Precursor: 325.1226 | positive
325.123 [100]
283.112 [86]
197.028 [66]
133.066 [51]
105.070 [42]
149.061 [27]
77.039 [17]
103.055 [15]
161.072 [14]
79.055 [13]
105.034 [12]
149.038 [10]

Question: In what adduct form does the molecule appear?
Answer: [M+H]+
Question: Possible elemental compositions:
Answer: C15H20N2O4S (+2.9 ppm), C8H15ClF2N10 (+4.8 ppm), C17H21ClO4 (+7.7 ppm), C16H21O5P (+8.2 ppm), C19H12N6 (+9.2 ppm); 61 CHNOPSFCl formulas within 10 ppm
Question: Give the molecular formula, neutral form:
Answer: C15H20N2O4S
Question: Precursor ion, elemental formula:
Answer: C15H21N2O4S+
Question: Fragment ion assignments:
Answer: 283.112 C13H19N2O3S+, 197.028 C9H9O3S+, 133.066 C9H9O+, 105.070 C8H9+, 105.034 C7H5O+, 103.055 C8H7+, 79.055 C6H7+, 77.039 C6H5+
Question: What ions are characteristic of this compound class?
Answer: 77.039 = phenyl
Question: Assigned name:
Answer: N-[1-(3,4-dihydro-2H-1-benzopyran-6-sulfonyl)pyrrolidin-3-yl]acetamide
Question: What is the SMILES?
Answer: CC(=O)NC1CCN(S(=O)(=O)c2ccc3c(c2)CCCO3)C1
Question: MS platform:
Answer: Bruker timsTOF Pro 2
Question: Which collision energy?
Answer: 20/40/60 eV combined
